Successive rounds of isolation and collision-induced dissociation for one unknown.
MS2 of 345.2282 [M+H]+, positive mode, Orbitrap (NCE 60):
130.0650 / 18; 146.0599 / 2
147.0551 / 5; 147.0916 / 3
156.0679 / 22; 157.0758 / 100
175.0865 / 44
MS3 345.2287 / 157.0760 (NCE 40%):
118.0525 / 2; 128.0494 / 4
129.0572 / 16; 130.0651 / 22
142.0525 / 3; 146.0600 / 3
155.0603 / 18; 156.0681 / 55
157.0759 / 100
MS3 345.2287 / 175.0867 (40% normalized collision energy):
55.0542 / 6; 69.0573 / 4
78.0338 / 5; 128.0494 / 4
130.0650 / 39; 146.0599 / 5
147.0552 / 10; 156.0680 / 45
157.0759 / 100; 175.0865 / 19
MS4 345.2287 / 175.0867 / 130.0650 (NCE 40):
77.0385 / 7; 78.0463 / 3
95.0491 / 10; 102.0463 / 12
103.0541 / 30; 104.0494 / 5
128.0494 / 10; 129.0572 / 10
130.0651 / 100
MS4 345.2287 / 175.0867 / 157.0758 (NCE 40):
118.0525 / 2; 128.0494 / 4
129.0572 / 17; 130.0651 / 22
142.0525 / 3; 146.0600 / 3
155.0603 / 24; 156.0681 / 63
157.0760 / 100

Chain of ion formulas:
C19H29N4O2+, minus C9H20N2O2 gives C10H9N2+
C19H29N4O2+, minus C9H18N2O gives C10H11N2O+, minus CH3NO gives C9H8N+
C19H29N4O2+, minus C9H18N2O gives C10H11N2O+, minus H2O gives C10H9N2+
{"formula": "C19H28N4O2", "smiles": "CC(C)C(=O)NC1CCCN(C(=O)c2cccnc2N2CCCC2)C1"}
